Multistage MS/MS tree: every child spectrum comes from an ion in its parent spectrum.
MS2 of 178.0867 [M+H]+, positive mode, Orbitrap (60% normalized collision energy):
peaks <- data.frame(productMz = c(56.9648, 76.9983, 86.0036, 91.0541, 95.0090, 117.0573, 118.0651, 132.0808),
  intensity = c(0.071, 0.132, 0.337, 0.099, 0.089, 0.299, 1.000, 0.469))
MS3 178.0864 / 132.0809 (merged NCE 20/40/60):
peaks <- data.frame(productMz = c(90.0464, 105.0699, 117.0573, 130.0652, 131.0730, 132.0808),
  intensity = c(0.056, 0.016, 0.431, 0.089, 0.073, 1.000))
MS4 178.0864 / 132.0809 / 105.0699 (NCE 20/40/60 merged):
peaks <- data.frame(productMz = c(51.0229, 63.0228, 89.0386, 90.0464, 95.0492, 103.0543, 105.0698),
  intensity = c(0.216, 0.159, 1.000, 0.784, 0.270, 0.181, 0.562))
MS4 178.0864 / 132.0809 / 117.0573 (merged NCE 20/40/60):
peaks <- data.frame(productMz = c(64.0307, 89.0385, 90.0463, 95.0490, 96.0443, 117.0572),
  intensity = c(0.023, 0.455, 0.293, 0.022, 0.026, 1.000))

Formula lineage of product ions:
C10H12NO2+, minus CH2O2 gives C9H10N+, minus CHN gives C8H9+
C10H12NO2+, minus CH2O2 gives C9H10N+, minus CH3 gives C8H7N+
FORMULA	C10H11NO2
SMILES	Cc1ccncc1C1CC1C(=O)O
